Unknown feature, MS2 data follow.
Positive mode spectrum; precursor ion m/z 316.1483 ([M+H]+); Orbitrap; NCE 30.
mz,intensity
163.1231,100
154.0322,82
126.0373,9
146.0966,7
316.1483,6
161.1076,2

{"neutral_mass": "315.1405", "precursor_ion": "C17H22N3OS+", "fragments": "163.1231 C10H15N2+; 154.0322 C7H8NOS+; 146.0966 C10H12N+; 126.0373 C6H8NS+", "formula": "C17H21N3OS", "rdbe": "9", "groups": "amide; pyridine; piperidine; thiazole", "smiles": "n1c(CC(=O)N2CCC(c3ccccn3)CC2)csc1CC"}
